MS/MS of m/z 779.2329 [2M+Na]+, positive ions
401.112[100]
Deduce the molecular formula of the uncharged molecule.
C21H18N2O5
Product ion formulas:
401.112 C21H18N2NaO5+
MS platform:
Bruker timsTOF Pro 2
Energy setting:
stepped 20/40/60 eV
CCS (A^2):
274.1
